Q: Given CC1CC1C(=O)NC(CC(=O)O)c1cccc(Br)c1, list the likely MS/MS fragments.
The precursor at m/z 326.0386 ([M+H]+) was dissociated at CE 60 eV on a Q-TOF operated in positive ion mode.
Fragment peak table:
m/z (Th)  I(rel)  annotation
75.0233  2  C6H3+
76.0303  2  C6H4+
77.0390  20  C6H5+
78.0470  19  C6H6+
83.0498  100  C5H7O+
102.0469  46  C8H6+
104.0624  6  C8H8+
156.9648  46  C6H6Br+
180.9647  7  C8H6Br+
183.9758  41  C7H7BrN+
184.9566  3
184.9715  2
186.9603  2
208.9591  6  C9H6BrO+
Collision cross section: 170.0
